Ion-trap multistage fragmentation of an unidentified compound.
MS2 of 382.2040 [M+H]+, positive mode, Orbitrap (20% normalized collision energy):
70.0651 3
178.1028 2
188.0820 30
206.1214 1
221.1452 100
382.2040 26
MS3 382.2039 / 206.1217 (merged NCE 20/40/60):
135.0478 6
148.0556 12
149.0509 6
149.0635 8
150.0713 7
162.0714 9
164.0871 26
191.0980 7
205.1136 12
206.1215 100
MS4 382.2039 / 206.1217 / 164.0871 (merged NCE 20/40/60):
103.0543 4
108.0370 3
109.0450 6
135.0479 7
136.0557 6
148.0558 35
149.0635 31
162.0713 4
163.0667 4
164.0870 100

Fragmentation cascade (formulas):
C21H25FN5O+, minus C9H10N3O gives C12H15FN2+, minus C2H4N gives C10H11FN+
Determine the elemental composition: C21H24FN5O
Propose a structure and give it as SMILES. CC(NC(=O)c1cn2ccccc2n1)c1cc(F)ccc1N1CCN(C)CC1
